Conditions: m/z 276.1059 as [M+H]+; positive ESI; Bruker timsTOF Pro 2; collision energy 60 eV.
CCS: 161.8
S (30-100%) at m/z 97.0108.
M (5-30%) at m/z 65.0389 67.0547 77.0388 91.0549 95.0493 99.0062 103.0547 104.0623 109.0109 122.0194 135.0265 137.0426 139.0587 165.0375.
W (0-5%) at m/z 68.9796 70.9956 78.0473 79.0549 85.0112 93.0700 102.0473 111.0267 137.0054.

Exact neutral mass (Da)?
275.0980
Assigned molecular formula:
C15H17NO2S
Give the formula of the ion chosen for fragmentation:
C15H18NO2S+
MS2 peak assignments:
165.0375 C9H9OS+, 137.0426 C8H9S+, 135.0265 C8H7S+, 97.0108 C5H5S+, 95.0493 C6H7O+, 77.0388 C6H5+, 67.0547 C5H7+, 65.0389 C5H5+
Candidate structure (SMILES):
O=C(NCCc1ccco1)c1csc2c1CCCC2
